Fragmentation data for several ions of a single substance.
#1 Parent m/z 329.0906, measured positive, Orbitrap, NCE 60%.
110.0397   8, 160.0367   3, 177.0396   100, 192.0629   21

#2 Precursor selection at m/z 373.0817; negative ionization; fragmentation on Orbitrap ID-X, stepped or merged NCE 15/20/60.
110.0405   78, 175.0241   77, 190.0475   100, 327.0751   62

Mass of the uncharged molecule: 328.0833 from 329.0906 as [M+H]+; 328.0835 from 373.0817 as [M+HCOO]-.
- MolecularFormula: C15H12F4N2O2
- What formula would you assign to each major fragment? from the [M+H]+ precursor, 192.0629 C8H9F3NO+, 177.0396 C7H6F3NO+, 160.0367 C7H5F3N+, 110.0397 C6H5FN+
- Annotation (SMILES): COc1ccc(C(F)(F)F)cc1NC(=O)Nc1ccccc1F
